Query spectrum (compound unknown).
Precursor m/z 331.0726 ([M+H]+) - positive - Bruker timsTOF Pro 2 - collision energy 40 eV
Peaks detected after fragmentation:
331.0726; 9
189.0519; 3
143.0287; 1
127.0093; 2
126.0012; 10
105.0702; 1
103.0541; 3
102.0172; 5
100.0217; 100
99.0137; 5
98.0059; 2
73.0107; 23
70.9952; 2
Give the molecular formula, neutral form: C14H13F3N2O2S
Substance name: 4-methyl-N-{2-[4-(trifluoromethoxy)phenyl]ethyl}-1,3-thiazole-5-carboxamide
Canonical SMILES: Cc1ncsc1C(=O)NCCc1ccc(OC(F)(F)F)cc1
